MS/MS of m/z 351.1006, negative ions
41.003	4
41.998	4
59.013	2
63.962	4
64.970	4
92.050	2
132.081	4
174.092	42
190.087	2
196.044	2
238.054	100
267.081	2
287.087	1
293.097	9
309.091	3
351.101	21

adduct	[M-H]-
formula	C16H20N2O5S
fragments	293.097 C14H17N2O3S-; 238.054 C11H12NO3S-; 174.092 C11H12NO-; 132.081 C9H10N-; 41.003 C2HO-
diagnostic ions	41.998 = cyanate
rdbe	8
smiles	C(C)(=O)N1CCCc2cc(S(=O)(=O)N(CC=C)CC(=O)O)ccc21
instrument	Orbitrap ID-X
collision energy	merged NCE 20/30/60
